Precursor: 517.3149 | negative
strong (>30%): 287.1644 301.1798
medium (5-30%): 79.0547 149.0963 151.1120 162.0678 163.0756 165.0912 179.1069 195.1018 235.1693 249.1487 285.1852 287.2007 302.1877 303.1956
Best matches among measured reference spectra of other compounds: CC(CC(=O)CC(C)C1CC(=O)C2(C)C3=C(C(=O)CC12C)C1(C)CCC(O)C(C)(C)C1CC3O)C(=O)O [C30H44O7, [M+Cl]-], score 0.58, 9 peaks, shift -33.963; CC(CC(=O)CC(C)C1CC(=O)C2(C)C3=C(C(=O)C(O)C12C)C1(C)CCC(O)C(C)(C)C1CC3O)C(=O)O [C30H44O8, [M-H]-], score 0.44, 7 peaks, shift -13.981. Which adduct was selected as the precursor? [M-H]-. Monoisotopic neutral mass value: 518.3244. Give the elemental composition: C30H46O7. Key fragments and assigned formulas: 303.1956 C19H27O3-, 301.1798 C19H25O3-, 287.2007 C19H27O2-, 287.1644 C18H23O3-, 249.1487 C15H21O3-, 235.1693 C15H23O2-, 151.1120 C10H15O-, 149.0963 C10H13O-. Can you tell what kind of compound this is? Prenol lipids. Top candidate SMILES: OC(=O)C(C)CC(=O)CC(C)C1CC(O)C2(C)C3=C(C(=O)CC12C)C1(C)CCC(O)C(C)(C)C1CC3O. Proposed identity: Ganoderic Acid C2. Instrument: Orbitrap ID-X. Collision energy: NCE 60%.
